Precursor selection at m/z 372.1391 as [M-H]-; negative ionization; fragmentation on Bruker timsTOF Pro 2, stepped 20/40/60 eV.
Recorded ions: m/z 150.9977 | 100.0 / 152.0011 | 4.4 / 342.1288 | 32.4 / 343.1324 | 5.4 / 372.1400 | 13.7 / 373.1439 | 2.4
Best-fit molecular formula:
C19H23N3O3S
Structure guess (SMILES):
CCc1ccc(C2CN(C(=O)Nc3nc4c(s3)COCC4)CCO2)cc1
